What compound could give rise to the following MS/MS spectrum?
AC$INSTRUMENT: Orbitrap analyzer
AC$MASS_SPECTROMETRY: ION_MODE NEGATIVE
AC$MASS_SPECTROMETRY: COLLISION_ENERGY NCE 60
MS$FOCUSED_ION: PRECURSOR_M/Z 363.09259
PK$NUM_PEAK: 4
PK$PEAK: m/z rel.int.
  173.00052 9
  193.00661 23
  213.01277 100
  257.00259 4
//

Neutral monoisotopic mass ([M-H]-): 363.09259 + 1.0073 = 364.0999 Da
The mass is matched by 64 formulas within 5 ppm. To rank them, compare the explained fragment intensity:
C11H18ClFN8OS +0.5 ppm, 97%
C10H18FN8O2PS +1.0 ppm, 97%
C8H19ClF2N8O2S -2.6 ppm, 97%
C16H14F6N2O -3.2 ppm, 97%
C11H20N6O4S2 +3.1 ppm, 93%
Rather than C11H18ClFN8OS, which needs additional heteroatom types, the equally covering C16H14F6N2O is selected (-3.2 ppm, RDBE 8).
The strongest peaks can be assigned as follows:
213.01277 C8H3F6-, loss of C8H10N2O
193.00661 C8H2F5-, loss of C8H11FN2O
173.00052 C8HF4-, loss of C8H12F2N2O
Fragment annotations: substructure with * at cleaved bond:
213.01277 *c1cc(C(F)(F)F)cc(C(F)(F)F)c1
Our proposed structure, O=C(NCCCn1cccc1)c1cc(C(F)(F)F)cc(C(F)(F)F)c1, matches the formula C16H14F6N2O.
